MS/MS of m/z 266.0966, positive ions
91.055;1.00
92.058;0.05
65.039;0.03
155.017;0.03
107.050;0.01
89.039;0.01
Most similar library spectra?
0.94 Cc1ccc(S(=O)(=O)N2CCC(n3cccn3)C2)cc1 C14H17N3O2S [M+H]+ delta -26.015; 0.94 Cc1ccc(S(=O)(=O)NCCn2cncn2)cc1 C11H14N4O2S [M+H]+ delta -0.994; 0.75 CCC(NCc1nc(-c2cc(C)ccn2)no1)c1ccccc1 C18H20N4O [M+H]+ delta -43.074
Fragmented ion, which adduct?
[M+H]+
State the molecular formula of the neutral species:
C12H15N3O2S
What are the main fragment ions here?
91.055 C7H7+
Any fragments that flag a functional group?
91.055 = benzyl/tropylium
Can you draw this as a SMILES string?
CN(C)S(=O)(=O)c1cccc(Cn2cccn2)c1
So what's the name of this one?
N,N-dimethyl-3-[(1H-pyrazol-1-yl)methyl]benzene-1-sulfonamide
Instrument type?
Bruker timsTOF Pro 2
Collision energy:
40 eV
CCS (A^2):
163.8
